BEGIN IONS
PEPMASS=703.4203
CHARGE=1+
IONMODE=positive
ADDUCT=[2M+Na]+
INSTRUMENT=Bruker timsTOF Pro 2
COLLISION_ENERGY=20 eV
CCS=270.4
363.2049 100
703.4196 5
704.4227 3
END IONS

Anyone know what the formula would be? C21H28N2O2.
